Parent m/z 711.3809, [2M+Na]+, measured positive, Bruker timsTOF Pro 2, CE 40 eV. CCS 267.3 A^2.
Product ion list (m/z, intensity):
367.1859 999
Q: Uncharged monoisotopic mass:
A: 344.1961
Q: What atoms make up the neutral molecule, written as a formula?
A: C17H24N6O2
Q: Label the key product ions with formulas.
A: 367.1859 C17H24N6NaO2+
